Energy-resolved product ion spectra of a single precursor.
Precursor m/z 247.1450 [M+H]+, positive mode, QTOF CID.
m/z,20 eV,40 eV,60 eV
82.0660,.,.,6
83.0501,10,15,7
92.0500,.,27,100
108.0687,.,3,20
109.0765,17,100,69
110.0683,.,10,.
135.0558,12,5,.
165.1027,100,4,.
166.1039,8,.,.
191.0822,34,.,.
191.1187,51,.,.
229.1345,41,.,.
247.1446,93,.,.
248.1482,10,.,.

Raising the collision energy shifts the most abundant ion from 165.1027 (C9H13N2O+) to 92.0500 (C6H6N+).
1. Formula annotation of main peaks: 229.1345 C14H17N2O+; 191.1187 C11H15N2O+; 191.0822 C10H11N2O2+; 165.1027 C9H13N2O+; 135.0558 C7H7N2O+; 109.0765 C6H9N2+; 108.0687 C6H8N2+; 92.0500 C6H6N+
2. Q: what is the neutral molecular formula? C14H18N2O2
3. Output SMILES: CCC(=O)Nc1cccc(NC(=O)C2CC2C)c1
